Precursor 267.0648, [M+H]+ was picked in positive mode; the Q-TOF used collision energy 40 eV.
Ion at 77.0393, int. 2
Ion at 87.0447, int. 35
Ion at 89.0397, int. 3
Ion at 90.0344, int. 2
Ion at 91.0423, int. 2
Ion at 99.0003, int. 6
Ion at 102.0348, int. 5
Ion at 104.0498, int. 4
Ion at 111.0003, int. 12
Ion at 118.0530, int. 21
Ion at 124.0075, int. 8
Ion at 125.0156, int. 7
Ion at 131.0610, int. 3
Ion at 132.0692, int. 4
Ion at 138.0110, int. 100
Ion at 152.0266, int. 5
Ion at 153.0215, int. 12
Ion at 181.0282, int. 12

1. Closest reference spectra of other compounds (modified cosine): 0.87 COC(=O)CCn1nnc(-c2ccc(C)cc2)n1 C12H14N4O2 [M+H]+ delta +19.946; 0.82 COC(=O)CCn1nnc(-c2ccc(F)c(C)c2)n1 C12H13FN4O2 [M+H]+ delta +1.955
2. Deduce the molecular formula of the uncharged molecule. C11H11ClN4O2
3. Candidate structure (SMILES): COC(=O)CCn1nnc(-c2ccc(Cl)cc2)n1
4. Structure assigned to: methyl 3-[5-(4-chlorophenyl)-2H-1,2,3,4-tetrazol-2-yl]propanoate
